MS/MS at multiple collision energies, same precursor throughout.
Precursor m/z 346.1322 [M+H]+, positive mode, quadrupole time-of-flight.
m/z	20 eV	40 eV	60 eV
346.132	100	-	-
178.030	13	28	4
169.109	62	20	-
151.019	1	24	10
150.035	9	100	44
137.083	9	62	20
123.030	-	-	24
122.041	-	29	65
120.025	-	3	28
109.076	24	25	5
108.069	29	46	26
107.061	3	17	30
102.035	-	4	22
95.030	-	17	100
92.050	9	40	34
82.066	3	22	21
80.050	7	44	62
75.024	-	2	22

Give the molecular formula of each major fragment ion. 178.030 C9H5FNO2+, 169.109 C7H13N4O+, 150.035 C8H5FNO+, 137.083 C6H9N4+, 122.041 C7H5FN+, 120.025 C7H3FN+, 82.066 C5H8N+. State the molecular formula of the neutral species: C16H16FN5O3. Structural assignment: COC1CN(C(=O)Cc2noc3ccc(F)cc23)CC1c1c[nH]nn1.
